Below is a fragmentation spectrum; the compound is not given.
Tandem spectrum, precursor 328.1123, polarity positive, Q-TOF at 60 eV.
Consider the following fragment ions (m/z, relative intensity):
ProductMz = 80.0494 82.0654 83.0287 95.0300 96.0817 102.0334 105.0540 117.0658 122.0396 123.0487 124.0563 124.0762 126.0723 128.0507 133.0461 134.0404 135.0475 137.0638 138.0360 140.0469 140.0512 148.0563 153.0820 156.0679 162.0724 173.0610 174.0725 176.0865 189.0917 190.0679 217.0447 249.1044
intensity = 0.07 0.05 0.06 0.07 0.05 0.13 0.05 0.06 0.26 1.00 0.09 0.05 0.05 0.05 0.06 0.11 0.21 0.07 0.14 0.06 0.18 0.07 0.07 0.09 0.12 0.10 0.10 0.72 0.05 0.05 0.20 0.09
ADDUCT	[M+H]+
FORMULA	C14H18FN3O3S
SMILES	CNS(=O)(=O)c1ccc(N2CCC3(CNC(=O)C3)C2)c(F)c1
